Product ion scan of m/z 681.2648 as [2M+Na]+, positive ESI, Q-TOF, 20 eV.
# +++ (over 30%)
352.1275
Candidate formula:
C17H19N3O4
Q: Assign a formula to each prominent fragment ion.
352.1275 C17H19N3NaO4+
Anyone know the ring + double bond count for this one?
10
